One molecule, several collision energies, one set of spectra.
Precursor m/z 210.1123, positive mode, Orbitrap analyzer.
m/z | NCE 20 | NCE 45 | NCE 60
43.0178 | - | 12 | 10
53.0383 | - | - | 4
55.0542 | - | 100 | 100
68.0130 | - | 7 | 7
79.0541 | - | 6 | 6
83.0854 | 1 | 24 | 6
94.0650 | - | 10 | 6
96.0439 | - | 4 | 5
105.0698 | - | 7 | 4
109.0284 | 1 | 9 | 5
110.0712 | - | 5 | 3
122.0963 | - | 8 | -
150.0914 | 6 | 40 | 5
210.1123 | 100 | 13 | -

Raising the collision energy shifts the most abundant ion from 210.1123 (C11H16NO3+) to 55.0542 (C4H7+).
- How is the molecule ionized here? [M+H]+
- What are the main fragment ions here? 150.0914 C9H12NO+; 94.0650 C6H8N+; 83.0854 C6H11+; 55.0542 C4H7+
- Suggest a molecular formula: C11H15NO3
- Structure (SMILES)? Cc1onc(C2CCCCC2)c1C(=O)O
